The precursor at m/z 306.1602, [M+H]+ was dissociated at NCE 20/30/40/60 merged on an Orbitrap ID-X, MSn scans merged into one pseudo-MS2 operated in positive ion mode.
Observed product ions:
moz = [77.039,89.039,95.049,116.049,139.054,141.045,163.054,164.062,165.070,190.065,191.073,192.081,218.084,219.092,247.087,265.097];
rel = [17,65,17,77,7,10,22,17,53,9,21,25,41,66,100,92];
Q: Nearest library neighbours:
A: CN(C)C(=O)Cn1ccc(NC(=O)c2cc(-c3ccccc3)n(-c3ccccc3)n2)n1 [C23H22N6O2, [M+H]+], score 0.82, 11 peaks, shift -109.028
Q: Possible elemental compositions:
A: C19H19N3O (+0.4 ppm), C13H24ClF4N (-1.4 ppm), C16H20FN3O2 (-3.4 ppm), C7H22F2N7O2P (-3.7 ppm); 10 CHNOPSFCl formulas within 5 ppm
Q: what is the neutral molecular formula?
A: C19H19N3O
Q: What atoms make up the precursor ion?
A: C19H20N3O+
Q: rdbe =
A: 12
Q: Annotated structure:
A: CCN(C)C(=O)c1cc(-c2ccccc2)n(-c2ccccc2)n1
